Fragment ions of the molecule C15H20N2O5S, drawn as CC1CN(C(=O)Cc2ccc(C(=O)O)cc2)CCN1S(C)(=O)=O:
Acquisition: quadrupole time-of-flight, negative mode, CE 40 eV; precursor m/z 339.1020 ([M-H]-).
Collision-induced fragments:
strong (>30%): 93.997 120.013 134.029 177.071
medium (5-30%): 78.986 91.055 104.989 117.035
weak (<5%): 77.978 119.004 137.040
